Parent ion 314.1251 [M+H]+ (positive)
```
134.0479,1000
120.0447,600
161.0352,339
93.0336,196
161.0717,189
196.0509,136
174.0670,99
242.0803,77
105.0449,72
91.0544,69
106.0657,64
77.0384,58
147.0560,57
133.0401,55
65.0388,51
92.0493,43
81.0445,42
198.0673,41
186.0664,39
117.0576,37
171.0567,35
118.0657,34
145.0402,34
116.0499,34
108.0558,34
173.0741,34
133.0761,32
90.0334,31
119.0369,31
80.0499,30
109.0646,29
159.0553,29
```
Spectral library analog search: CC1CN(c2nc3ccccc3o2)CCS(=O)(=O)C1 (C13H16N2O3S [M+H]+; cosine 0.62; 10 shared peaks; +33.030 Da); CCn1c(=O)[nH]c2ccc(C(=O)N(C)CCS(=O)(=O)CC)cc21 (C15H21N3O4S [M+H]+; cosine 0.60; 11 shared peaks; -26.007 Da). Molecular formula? C15H15N5O3. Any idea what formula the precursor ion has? C15H16N5O3+. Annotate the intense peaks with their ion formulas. 120.0447 C7H6NO+; 118.0657 C8H8N+; 117.0576 C8H7N+; 106.0657 C7H8N+; 93.0336 C6H5O+; 92.0493 C6H6N+; 77.0384 C6H5+; 65.0388 C5H5+. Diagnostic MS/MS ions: 77.0384 = phenyl. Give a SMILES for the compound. Cn1c(=O)c2c(nc3n2CCN3c2ccccc2O)n(C)c1=O. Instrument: Bruker timsTOF Pro 2. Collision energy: 60 eV. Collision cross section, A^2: 170.9.
